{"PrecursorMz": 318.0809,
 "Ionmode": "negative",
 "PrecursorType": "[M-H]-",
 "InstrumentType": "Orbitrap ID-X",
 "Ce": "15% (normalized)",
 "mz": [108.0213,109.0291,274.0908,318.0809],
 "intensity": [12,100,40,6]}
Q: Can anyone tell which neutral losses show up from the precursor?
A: CO2 (carbon dioxide) to 274.0908
Q: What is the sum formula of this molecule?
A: C16H17NO4S
Q: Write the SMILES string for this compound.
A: CN(CC1COc2ccccc2O1)C(C(=O)O)c1ccsc1
